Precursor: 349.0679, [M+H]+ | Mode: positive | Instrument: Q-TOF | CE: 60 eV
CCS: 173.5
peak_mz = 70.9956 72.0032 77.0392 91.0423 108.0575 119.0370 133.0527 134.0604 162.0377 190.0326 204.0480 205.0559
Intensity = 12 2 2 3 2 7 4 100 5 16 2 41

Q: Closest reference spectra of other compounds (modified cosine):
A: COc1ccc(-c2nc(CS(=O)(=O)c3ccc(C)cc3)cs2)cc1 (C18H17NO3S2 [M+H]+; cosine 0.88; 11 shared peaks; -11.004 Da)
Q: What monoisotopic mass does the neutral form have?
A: 348.0602
Q: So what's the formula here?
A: C16H16N2O3S2
Q: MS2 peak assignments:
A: 205.0559 C11H11NOS+, 190.0326 C10H8NOS+, 162.0377 C9H8NS+
Q: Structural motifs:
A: methoxy; benzene ring; thiazole
Q: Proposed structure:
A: COc1ccc(-c2nc(CS(=O)Cc3cc(C)no3)cs2)cc1
